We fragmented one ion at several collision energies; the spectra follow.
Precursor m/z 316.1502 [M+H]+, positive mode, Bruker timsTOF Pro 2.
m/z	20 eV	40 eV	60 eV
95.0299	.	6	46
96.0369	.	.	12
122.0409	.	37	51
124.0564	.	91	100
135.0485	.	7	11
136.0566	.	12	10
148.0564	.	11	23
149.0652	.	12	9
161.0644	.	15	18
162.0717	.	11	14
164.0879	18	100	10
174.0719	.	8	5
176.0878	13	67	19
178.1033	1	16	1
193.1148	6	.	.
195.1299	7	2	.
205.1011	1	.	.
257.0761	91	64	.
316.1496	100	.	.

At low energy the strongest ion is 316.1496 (C14H23FN3O2S+), but at high energy 124.0564 (C7H7FN+) outgrows it.
Note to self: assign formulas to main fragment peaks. 257.0761 C11H14FN2O2S+, 178.1033 C11H13FN+, 176.0878 C11H11FN+, 164.0879 C10H11FN+, 162.0717 C10H9FN+, 148.0564 C9H7FN+, 136.0566 C8H7FN+, 124.0564 C7H7FN+
State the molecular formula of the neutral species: C14H22FN3O2S
Structure, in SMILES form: c1cc(F)ccc1N1CCC(CNS(=O)(=O)NCCC)C1
